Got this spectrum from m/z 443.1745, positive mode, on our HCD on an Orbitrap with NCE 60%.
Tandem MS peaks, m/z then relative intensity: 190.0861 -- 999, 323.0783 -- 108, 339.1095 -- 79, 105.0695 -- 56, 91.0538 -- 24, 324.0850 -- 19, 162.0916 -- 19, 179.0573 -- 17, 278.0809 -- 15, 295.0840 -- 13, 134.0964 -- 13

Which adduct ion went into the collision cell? [M+H]+
Neutral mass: 442.1675
Which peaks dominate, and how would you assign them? 190.0861 C11H12NO2+
What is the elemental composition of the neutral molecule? C22H26N4O4S
Anyone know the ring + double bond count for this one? 12
Groups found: amide, aniline nitrogen, sulfonamide, benzene ring, morpholine
Structure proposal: O=C(NCCN1c2ccccc2N(C2CC2)S1(=O)=O)c1ccc(N2CCOCC2)cc1
